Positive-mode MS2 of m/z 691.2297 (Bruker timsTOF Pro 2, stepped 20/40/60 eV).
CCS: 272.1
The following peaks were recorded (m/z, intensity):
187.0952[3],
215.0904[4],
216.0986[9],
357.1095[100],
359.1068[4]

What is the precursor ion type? [2M+Na]+. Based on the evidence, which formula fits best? C16H19ClN4O2. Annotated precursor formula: C32H38Cl2N8NaO4+. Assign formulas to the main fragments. 215.0904 C9H12N4NaO+. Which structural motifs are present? amide; benzene ring; aryl chloride. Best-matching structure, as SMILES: Cc1ccc(Cl)c(OC(C)C(=O)Nc2nnc3n2CCCC3)c1.
